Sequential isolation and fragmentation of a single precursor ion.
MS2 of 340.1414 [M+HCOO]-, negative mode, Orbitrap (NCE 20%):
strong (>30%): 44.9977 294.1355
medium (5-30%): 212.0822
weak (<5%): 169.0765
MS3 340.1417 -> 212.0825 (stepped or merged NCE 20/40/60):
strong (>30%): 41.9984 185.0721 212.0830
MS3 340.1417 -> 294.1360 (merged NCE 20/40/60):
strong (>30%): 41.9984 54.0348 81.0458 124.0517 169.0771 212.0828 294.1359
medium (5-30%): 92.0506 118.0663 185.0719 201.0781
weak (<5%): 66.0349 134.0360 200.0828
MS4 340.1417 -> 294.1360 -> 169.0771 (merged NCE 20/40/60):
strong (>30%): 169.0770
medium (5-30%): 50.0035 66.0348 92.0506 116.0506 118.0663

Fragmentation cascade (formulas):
C17H18N5O3- -(C5H8N2O2)-> C12H10N3O-
C17H18N5O3- -(CH2O2)-> C16H16N5O- -(C5H7N3O)-> C11H9N2-
{"formula": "C16H17N5O", "smiles": "Cn1nccc1C(=O)NCCc1cnn(-c2ccccc2)c1"}
